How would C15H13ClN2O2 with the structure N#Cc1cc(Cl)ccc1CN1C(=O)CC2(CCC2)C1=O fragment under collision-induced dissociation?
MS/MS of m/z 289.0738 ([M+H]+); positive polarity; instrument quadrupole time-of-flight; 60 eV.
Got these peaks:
167.038 0.119 C8H8ClN2+; 150.011 1.000 C8H5ClN+; 132.069 0.067; 130.054 0.033; 123.994 0.046; 123.000 0.810 C7H4Cl+; 115.042 0.129 C8H5N+; 114.034 0.243 C8H4N+; 103.041 0.033 C7H5N+; 95.050 0.044 C6H7O+; 90.035 0.030 C6H4N+; 72.986 0.042
CCS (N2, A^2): 162.5
